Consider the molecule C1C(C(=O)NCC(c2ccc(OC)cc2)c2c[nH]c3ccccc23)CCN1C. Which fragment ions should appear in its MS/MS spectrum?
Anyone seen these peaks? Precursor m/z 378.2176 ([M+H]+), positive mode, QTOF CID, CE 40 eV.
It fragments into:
{"mzs": [82.065,84.081,112.076,150.092,200.108,250.124,261.160], "intensities": [137,759,999,84,79,135,146], "ion": ["C5H8N+","C5H10N+","C6H10NO+","C9H12NO+","C13H14NO+","C17H16NO+","C15H21N2O2+"]}
Ion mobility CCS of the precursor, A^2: 195.5
